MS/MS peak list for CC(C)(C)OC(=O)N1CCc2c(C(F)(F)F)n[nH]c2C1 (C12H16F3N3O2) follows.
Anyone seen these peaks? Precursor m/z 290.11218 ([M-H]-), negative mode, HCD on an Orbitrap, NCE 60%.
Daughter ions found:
148.02472;5.9|150.04662;2.4|161.03230;9.0|170.05287;12.0|188.04330;100.0|190.05885;41.1
